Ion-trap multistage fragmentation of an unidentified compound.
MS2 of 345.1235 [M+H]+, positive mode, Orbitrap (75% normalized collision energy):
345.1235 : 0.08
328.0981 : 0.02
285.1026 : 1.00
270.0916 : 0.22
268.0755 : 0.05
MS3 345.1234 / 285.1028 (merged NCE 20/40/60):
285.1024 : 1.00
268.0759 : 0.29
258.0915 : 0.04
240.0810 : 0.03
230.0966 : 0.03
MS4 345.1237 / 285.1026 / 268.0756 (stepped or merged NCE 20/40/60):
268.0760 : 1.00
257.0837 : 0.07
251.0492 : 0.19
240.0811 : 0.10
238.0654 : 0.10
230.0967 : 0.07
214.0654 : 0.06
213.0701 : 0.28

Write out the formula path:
C21H17N2O3+, minus C2H4O2 gives C19H13N2O+, minus H3N gives C19H10NO+
Question: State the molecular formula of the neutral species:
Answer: C21H16N2O3
Question: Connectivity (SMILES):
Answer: c1cc2c(-c3ccccc3C(=O)OC)c3ccc(=N)cc-3oc2cc1N
Question: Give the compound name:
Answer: Rhodamine 123 free base
